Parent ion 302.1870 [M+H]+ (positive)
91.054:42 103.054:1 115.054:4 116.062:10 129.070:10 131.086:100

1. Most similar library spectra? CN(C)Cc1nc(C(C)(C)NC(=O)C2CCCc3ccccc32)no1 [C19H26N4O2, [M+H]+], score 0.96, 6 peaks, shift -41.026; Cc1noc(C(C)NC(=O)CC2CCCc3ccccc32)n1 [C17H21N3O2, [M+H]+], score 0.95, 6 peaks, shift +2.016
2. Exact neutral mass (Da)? 301.1790
3. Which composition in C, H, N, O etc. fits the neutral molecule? C17H23N3O2
4. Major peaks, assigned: 131.086 C10H11+, 129.070 C10H9+, 116.062 C9H8+, 115.054 C9H7+, 91.054 C7H7+
5. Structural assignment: Cc1ccccc1C1(C(=O)N2CCN(CC(N)=O)CC2)CC1
6. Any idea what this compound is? 2-{4-[1-(2-methylphenyl)cyclopropanecarbonyl]piperazin-1-yl}acetamide
7. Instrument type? Bruker timsTOF Pro 2
8. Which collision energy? 40 eV
9. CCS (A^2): 175.0
